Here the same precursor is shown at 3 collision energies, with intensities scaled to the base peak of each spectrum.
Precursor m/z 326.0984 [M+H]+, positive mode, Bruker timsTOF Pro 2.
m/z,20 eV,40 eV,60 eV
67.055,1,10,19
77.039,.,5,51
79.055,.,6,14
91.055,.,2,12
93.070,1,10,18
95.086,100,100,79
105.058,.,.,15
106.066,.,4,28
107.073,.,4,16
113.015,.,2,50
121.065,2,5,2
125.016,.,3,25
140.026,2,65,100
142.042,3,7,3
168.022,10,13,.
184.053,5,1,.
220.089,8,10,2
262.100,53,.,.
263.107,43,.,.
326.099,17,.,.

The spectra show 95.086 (C7H11+) as the strongest signal at low energy, with 140.026 (C7H7ClN+) taking its place at high energy.
Peak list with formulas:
262.100 C15H17ClNO+; 220.089 C13H15ClN+; 168.022 C8H7ClNO+; 140.026 C7H7ClN+; 125.016 C7H6Cl+; 113.015 C6H6Cl+; 107.073 C7H9N+; 106.066 C7H8N+
Anyone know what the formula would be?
C16H20ClNO2S
Can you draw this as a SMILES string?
CS(=O)Cc1cc(NC(=O)CC2=CCCCC2)ccc1Cl
What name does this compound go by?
N-[4-chloro-3-(methanesulfinylmethyl)phenyl]-2-(cyclohex-1-en-1-yl)acetamide
